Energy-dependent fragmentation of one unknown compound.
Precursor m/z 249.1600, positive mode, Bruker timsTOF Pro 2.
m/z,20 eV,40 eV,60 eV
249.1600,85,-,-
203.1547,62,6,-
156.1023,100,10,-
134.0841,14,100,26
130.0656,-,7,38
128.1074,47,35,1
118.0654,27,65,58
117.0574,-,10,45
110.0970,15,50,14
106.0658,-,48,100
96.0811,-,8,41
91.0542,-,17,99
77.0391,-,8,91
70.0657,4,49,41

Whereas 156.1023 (C8H14NO2+) is the most intense fragment under gentle conditions, 106.0658 (C7H8N+) prevails under harsh ones.
ADDUCT: [M+H]+
FRAGMENTS: 203.1547 C13H19N2+; 156.1023 C8H14NO2+; 134.0841 C8H10N2+; 130.0656 C9H8N+; 128.1074 C7H14NO+; 118.0654 C8H8N+; 117.0574 C8H7N+; 110.0970 C7H12N+
FORMULA: C14H20N2O2
SMILES: CCC(C(=O)O)N1CCC(Nc2ccccc2)C1
